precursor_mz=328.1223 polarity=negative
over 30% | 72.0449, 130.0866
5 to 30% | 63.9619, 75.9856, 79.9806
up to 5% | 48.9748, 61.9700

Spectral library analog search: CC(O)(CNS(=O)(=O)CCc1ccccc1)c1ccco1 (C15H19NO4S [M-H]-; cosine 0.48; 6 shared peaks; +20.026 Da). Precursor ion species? [M-H]-. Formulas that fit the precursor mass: C15H23NO5S (-0.4 ppm), C11H19F4N5S (-0.5 ppm), C10H24ClN5O3S (+2.2 ppm), C16H16FN5O2 (+2.4 ppm), C13H20ClF4N3 (+4.2 ppm); 21 CHNOPSFCl formulas within 5 ppm. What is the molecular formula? C15H23NO5S. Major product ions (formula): 79.9806 H2NO2S-; 75.9856 CH2NOS-; 72.0449 C3H6NO-; 63.9619 O2S-; 61.9700 NOS-; 48.9748 HOS-. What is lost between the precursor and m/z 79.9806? C15H20O3. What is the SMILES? COc1ccc(CCS(=O)(=O)NCC2(O)CCOCC2)cc1. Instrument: Orbitrap ID-X. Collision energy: NCE 60.
